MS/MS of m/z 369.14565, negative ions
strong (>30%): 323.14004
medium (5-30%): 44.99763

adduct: [M+HCOO]-
neutral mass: 324.1474
formula: C19H20N2O3
smiles: O=C1Cc2cc(NC(=O)Cc3ccc(OCC)cc3)ccc2N1C
instrument: Orbitrap ID-X
collision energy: NCE 15%
